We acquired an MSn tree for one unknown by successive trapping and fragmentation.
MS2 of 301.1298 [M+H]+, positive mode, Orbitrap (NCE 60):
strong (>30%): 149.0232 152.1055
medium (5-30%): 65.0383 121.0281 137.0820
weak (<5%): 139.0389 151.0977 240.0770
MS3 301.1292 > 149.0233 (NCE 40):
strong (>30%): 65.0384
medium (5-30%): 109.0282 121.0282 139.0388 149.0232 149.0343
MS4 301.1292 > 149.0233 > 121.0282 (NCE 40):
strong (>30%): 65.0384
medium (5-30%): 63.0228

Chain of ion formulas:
C15H17N4O3+ -(C7H12N4)-> C8H5O3+ -(CO)-> C7H5O2+
Provide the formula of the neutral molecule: C15H16N4O3. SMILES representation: CN(C)c1nccc(CNC(=O)c2ccc3c(c2)OCO3)n1.
